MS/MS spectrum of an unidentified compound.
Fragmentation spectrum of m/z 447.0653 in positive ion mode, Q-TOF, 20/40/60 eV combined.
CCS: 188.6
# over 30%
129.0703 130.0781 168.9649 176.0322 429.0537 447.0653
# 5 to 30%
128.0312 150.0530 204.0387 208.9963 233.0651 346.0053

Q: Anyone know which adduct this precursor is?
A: [M+H]+
Q: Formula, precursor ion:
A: C17H19BrF3N4O2+
Q: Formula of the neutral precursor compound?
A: C17H18BrF3N4O2
Q: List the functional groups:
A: amide, alcohol, benzene ring, trifluoromethyl, aryl bromide
Q: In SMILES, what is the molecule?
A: c1cc(Br)ccc1CC(CO)CNC(=O)c1nnn(C2CC2)c1C(F)(F)F
